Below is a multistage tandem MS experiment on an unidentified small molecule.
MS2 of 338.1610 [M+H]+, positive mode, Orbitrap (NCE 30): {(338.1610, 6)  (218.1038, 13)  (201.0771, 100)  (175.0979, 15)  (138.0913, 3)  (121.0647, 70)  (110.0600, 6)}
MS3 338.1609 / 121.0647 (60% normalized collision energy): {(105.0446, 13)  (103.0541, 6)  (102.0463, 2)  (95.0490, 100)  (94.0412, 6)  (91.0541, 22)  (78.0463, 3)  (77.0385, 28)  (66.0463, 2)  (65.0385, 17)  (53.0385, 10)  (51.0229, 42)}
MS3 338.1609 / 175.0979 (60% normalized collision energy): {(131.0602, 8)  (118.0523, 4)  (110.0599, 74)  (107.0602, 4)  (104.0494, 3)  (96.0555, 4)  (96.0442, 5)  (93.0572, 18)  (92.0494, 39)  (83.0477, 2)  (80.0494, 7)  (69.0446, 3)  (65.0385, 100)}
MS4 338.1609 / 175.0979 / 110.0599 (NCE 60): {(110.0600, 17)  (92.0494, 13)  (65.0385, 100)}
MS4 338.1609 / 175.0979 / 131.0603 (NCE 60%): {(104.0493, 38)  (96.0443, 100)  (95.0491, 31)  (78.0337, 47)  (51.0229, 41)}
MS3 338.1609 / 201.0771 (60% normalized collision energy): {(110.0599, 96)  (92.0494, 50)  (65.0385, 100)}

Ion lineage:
C18H20N5O2+, minus C10H11N5O gives C8H9O+
C18H20N5O2+, minus C9H9NO2 gives C9H11N4+, minus CH4N2 gives C8H7N2+
C18H20N5O2+, minus C8H11NO gives C10H9N4O+
formula: C18H19N5O2
smiles: O=C(NCCc1ccc(O)cc1)Nc1ccn(Cc2ccccn2)n1
